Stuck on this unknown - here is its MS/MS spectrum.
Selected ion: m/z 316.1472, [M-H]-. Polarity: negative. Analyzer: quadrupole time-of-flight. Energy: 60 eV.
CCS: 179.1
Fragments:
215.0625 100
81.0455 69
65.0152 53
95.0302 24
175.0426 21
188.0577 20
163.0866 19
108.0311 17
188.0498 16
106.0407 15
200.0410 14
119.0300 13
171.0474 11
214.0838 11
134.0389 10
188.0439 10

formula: C17H20FN3O2
smiles: Cc1cc(C(=O)N(Cc2ccc(F)cc2)C2CCOCC2)[nH]n1
